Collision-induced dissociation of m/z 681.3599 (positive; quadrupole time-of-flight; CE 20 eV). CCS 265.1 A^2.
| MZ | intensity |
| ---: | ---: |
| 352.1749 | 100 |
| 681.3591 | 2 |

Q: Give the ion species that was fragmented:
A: [2M+Na]+
Q: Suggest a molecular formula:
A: C17H23N5O2
